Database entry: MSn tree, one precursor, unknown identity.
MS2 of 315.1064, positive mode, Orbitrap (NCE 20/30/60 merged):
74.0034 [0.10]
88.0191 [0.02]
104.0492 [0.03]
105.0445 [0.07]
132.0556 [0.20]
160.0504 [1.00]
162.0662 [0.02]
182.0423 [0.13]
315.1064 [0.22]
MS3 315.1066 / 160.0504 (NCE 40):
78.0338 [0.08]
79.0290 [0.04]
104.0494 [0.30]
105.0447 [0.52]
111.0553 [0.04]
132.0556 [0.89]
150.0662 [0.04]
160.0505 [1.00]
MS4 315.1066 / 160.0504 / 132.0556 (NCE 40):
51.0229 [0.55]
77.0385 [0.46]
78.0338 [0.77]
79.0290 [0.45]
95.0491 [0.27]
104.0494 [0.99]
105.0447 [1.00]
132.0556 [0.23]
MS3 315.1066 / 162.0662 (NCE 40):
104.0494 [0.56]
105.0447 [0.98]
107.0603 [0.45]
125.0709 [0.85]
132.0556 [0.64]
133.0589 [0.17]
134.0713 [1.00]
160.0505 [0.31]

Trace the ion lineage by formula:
C13H14F3N4O2+, minus C5H8F3NO gives C8H6N3O+, minus CO gives C7H6N3+
C13H14F3N4O2+, minus C5H6F3NO gives C8H8N3O+
1. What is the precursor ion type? [M+H]+
2. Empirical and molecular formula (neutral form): C13H13F3N4O2
3. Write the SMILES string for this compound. Nc1ccn2ncc(C(=O)N3CCOC(C(F)(F)F)C3)c2c1
